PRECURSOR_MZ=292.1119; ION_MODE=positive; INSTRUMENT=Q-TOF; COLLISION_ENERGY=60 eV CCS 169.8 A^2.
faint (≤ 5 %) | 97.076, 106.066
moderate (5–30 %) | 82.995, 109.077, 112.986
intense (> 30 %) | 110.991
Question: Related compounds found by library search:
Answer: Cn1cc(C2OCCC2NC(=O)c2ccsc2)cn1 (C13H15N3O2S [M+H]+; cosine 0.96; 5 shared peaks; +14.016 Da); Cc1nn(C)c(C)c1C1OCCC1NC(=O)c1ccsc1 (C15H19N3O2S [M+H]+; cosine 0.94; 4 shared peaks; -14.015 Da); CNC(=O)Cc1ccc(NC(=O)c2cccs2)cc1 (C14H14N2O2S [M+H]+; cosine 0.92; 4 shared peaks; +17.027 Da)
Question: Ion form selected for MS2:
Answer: [M+H]+
Question: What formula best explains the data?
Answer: C14H17N3O2S
Question: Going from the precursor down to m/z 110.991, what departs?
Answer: C9H15N3O
Question: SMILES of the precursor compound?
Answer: Cc1c(C2OCCC2NC(=O)c2ccsc2)cnn1C
